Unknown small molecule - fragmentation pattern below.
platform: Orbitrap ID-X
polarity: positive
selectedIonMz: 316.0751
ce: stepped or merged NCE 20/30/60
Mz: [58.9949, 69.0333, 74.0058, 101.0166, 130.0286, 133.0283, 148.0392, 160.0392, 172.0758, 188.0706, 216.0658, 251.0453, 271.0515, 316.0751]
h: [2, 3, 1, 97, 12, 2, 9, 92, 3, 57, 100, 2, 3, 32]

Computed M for [M+H]+: 316.0751 - 1.0073 = 315.0678
Of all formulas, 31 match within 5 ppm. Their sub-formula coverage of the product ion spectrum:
C15H13N3O3S +0.2 ppm, 99%
C10H14ClN7OS +2.9 ppm, 99%
C12H14FN3O4S -3.4 ppm, 99%
Rather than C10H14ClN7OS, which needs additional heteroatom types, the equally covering C15H13N3O3S is selected (+0.2 ppm, RDBE 11).
Explaining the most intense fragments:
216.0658 C12H10NO3+, loss of C3H4N2S
188.0706 C11H10NO2+, loss of C4H4N2OS
160.0392 C9H6NO2+, loss of C6H8N2OS
130.0286 C8H4NO+, loss of C7H10N2O2S
101.0166 C3H5N2S+, loss of C12H9NO3
Portions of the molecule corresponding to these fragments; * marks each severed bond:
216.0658 *C(=O)CCCN1C(=O)c2ccccc2C1=O
188.0706 *CCCN1C(=O)c2ccccc2C1=O
160.0392 *CN1C(=O)c2ccccc2C1=O
101.0166 *Nc1nccs1
These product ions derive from O=C(CCCN1C(=O)c2ccccc2C1=O)Nc1nccs1, molecular formula C15H13N3O3S.
